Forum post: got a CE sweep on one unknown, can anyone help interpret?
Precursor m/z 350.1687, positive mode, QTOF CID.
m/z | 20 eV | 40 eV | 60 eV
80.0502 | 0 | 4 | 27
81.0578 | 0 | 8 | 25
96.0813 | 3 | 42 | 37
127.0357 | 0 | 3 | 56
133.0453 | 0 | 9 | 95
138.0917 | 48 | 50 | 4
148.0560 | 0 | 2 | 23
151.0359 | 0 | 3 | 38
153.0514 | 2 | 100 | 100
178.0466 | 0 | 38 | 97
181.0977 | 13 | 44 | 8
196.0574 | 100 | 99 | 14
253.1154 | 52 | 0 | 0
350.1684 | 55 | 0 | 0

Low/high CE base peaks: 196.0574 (C10H8F2NO+) / 153.0514 (C9H7F2+).
What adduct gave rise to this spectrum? [M+H]+
Fragment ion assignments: 253.1154 C13H15F2N2O+; 196.0574 C10H8F2NO+; 181.0977 C9H13N2O2+; 178.0466 C10H6F2N+; 153.0514 C9H7F2+; 151.0359 C9H5F2+; 148.0560 C9H7FN+; 138.0917 C8H12NO+
Write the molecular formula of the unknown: C18H21F2N3O2
Deduced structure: c12c(F)ccc(F)c1CCN(C(=O)NC(CC)c1c(C)noc1C)C2
